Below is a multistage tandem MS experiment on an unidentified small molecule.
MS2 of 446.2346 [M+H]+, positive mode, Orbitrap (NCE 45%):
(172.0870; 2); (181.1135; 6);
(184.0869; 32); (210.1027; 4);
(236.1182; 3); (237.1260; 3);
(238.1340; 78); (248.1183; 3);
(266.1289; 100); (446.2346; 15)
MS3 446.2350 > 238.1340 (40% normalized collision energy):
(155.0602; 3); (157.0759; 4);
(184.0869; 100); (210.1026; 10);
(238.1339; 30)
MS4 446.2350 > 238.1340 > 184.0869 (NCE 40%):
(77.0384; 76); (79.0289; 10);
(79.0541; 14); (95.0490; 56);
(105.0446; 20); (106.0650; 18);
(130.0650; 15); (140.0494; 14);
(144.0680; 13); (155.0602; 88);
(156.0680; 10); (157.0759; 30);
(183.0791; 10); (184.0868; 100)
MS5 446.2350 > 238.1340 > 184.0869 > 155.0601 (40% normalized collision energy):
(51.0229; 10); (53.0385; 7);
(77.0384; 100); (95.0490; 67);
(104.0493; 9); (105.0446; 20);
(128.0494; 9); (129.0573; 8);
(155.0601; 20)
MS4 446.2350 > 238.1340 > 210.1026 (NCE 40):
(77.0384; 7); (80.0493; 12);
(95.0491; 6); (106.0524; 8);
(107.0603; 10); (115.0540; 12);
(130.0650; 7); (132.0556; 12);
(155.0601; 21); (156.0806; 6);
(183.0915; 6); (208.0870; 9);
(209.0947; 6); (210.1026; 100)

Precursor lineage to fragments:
C26H29FN5O+ -(C11H13FN2O)-> C15H16N3+ -(C4H6)-> C11H10N3+ -(CH3N)-> C10H7N2+
C26H29FN5O+ -(C11H13FN2O)-> C15H16N3+ -(C2H4)-> C13H12N3+
FORMULA: C26H28FN5O
SMILES: O=C(C1CCN(c2ccc(-c3ccccc3)nn2)CC1)N1CCN(c2ccccc2F)CC1
